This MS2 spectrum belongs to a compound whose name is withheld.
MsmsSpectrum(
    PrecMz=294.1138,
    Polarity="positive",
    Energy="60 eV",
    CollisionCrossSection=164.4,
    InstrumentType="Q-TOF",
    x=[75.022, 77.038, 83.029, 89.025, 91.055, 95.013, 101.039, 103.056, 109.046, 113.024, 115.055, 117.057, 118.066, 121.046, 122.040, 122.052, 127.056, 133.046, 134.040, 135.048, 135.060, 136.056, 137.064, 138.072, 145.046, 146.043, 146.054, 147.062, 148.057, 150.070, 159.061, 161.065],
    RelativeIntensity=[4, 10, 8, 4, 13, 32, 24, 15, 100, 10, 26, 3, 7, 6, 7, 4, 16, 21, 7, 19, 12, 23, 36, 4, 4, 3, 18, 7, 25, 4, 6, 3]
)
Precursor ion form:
[M+H]+
Monoisotopic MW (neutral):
293.1063
Can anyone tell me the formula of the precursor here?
C15H17FNO4+
Fragment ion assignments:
148.057 C9H7FN+, 146.054 C10H7F+, 137.064 C8H8FN+, 136.056 C8H7FN+, 135.048 C8H6FN+, 133.046 C9H6F+, 109.046 C7H6F+, 95.013 C5H3O2+
Suggest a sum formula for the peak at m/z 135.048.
C8H6FN+
What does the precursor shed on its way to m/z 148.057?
C6H10O4
Diagnostic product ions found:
109.046 = fluorobenzyl, 77.038 = phenyl
Write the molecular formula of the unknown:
C15H16FNO4
Calculate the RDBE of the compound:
8
Functional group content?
carboxylic acid, amide, benzene ring, morpholine, aryl fluoride
Q: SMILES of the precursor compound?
O=C(O)C1(C(=O)N2CCOC(c3ccc(F)cc3)C2)CC1
